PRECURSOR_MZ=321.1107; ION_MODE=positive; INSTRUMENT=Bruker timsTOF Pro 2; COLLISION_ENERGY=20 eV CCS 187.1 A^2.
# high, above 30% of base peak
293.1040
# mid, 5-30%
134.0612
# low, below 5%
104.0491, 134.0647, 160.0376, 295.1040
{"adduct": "[M+H]+", "formula": "C16H12N6O2", "groups": "amide, benzene ring, pyridine, furan", "smiles": "Cc1ccc2oc(C(=O)Nc3ccc(-n4cnnn4)cc3)cc2n1"}
